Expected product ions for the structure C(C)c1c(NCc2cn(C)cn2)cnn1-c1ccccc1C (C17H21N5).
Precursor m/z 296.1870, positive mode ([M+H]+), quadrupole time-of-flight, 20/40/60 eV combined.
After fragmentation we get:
68.050:4 83.061:4[C4H7N2+] 91.054:7[C7H7+] 95.061:100[C5H7N2+] 118.066:3 146.097:8 185.108:2[C12H13N2+] 189.114:4[C10H13N4+] 201.126:3[C12H15N3+] 214.135:5[C13H16N3+] 262.133:3 279.161:6[C17H19N4+] 296.187:30[C17H22N5+]
Collision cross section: 172.7
